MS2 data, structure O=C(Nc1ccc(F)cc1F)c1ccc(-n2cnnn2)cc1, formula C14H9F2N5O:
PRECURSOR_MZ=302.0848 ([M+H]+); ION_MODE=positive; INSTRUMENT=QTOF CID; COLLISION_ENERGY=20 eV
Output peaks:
92.049:4 119.061:100 128.031:50 145.040:69 156.026:10 259.068:11 302.085:50
Collision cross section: 179.6
